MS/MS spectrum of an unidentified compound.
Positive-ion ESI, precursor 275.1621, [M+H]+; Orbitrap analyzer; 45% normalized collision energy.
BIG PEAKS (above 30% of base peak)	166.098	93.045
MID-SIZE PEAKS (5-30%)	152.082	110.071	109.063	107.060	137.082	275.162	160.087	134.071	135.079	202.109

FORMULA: C13H18N6O
SMILES: COCc1nc(C)cc(N2CC(c3n[nH]c(C)n3)C2)n1
